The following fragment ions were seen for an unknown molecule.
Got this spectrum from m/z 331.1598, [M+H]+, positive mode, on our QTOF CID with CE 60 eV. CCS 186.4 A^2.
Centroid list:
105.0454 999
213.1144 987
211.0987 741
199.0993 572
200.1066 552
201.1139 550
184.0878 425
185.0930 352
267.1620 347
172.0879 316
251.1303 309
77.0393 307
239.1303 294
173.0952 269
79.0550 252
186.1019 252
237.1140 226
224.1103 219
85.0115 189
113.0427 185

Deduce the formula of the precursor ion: C17H23N4OS+. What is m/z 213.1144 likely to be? C12H13N4+. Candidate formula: C17H22N4OS. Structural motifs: alcohol, aniline nitrogen, thioether, pyridine, pyrimidine. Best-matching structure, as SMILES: Cc1nc(-c2ccncc2)nc(NCC2(O)CCSCC2)c1C.
